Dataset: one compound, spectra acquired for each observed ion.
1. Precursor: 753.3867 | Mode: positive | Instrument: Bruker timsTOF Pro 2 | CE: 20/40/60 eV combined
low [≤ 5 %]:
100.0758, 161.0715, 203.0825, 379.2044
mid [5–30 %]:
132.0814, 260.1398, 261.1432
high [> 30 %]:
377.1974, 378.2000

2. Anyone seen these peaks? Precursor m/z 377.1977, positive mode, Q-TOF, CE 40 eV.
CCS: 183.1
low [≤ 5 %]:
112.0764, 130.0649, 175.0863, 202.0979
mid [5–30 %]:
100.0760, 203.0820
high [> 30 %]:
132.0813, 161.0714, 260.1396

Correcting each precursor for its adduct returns 376.1897 from 753.3867 as [2M+H]+, 376.1904 from 377.1977 as [M+H]+.
1. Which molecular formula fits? C22H24N4O2
2. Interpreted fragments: from the [2M+H]+ precursor, 377.1974 C22H25N4O2+, 260.1398 C14H18N3O2+, 161.0715 C9H9N2O+, 132.0814 C9H10N+
3. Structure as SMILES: Cc1[nH]c(=O)c(C#N)c(C)c1CCC(=O)NCCCn1ccc2ccccc21
